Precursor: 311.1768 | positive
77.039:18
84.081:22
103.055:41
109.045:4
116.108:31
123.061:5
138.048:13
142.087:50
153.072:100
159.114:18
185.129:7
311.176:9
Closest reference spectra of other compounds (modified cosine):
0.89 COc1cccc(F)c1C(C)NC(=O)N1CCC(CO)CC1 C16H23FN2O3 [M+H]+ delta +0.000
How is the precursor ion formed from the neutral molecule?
[M+H]+
Formulas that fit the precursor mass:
C16H23FN2O3 (+0.8 ppm), C9H23FN8OS (-1.4 ppm), C10H24FN6O2P (+4.1 ppm); 25 CHNOPSFCl formulas within 10 ppm
State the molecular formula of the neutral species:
C16H23FN2O3
Functional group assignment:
methoxy, urea, benzene ring, piperidine, aryl fluoride
Proposed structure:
COc1cccc(F)c1C(C)NC(=O)N1CCC(OC)CC1
Instrument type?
Bruker timsTOF Pro 2
Which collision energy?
20/40/60 eV combined
Collision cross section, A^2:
172.3
